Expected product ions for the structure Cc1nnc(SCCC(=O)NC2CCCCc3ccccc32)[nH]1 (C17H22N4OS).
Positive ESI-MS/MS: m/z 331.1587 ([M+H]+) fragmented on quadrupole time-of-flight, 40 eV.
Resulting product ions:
strong (>30%): 145.102 116.028
medium (5-30%): 117.071 91.055 105.071 130.078
weak (<5%): 170.039 143.086 72.045 115.055
CCS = 177.1
